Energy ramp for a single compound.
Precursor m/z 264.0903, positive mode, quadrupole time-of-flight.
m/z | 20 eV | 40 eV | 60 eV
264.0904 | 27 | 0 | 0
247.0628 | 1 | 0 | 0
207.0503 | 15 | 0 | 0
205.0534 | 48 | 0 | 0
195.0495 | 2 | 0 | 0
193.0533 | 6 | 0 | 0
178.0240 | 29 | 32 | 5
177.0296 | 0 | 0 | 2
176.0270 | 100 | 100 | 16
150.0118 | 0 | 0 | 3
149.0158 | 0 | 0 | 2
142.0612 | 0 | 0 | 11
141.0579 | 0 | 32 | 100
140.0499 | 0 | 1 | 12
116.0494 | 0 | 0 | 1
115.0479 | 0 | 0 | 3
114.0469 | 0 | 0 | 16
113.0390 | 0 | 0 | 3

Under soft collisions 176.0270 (C10H7ClN+) leads; under hard collisions 141.0579 (C10H7N+) leads.
1. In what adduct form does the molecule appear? [M+H]+
2. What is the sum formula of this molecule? C13H14ClN3O
3. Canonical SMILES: NC(=O)CCNCc1ccc(Cl)c2cccnc12
4. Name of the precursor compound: 3-{[(5-chloroquinolin-8-yl)methyl]amino}propanamide
